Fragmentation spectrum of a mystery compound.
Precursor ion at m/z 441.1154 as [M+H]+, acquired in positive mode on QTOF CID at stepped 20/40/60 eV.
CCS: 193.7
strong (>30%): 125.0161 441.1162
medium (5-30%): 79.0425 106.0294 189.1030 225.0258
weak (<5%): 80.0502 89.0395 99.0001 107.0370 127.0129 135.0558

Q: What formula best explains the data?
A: C22H21ClN4O2S
Q: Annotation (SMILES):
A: O=C(N=c1sccn1Cc1ccccc1Cl)C1CCN(C(=O)c2ccncc2)CC1
